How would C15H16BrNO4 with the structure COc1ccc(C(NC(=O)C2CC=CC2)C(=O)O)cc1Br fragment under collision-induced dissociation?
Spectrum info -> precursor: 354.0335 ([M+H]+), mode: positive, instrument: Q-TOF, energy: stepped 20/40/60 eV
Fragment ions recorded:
# Peak m/z  intensity  ion
67.055  10  C5H7+
108.057  26  C7H8O+
149.024  28  C8H5O3+
164.047  46  C9H8O3+
213.987  22  C8H9BrNO+
214.971  10  C8H8BrO2+
242.965  100  C9H8BrO3+
